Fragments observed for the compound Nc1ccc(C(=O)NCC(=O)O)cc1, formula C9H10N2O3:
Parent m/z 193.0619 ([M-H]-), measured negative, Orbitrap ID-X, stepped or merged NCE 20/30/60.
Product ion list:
major, >30%: 92.050 [C6H6N-]; 149.072 [C8H9N2O-]; 193.061 [C9H9N2O3-]
minor, <5%: 44.998 [CHO2-]; 147.056 [C8H7N2O-]
